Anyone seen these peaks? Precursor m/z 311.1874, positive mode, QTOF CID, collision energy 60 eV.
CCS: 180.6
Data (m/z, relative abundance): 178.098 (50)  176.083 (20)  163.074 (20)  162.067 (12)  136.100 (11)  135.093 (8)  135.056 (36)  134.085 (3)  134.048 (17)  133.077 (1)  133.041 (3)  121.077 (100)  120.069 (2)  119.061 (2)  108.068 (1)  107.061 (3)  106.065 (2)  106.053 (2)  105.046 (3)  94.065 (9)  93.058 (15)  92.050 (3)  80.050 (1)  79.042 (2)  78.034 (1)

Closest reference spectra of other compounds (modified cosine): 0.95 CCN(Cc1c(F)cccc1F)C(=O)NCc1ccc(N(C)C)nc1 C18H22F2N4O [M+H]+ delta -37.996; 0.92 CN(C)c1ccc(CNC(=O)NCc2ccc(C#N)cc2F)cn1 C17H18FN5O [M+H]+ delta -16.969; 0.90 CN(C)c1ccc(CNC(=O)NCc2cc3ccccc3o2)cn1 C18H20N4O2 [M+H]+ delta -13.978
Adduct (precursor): [M+H]+
Candidate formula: C18H22N4O
Major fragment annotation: 178.098 C9H12N3O+; 135.056 C7H7N2O+; 121.077 C7H9N2+
Structure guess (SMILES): N(C)(C)c1ccc(CNC(=O)N2CCc3ccccc3C2)cn1
